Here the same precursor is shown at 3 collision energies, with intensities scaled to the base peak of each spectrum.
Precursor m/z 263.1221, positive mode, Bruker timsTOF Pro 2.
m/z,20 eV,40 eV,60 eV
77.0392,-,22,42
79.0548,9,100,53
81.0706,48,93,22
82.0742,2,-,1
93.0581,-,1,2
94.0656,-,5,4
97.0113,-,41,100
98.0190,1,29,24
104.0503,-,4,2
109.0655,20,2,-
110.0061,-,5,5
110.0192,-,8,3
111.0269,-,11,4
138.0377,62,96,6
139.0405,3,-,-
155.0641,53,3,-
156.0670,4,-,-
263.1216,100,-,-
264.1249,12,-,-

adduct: [M+H]+
fragments: 155.0641 C7H11N2S+; 138.0377 C7H8NS+; 109.0655 C7H9O+; 81.0706 C6H9+; 79.0548 C6H7+; 77.0392 C6H5+
formula: C14H18N2OS
smiles: C1C(C(=O)NCc2nc(C3CC3)cs2)C1C1CC1
name: N-[(4-cyclopropyl-1,3-thiazol-2-yl)methyl]-[1,1'-bi(cyclopropane)]-2-carboxamide
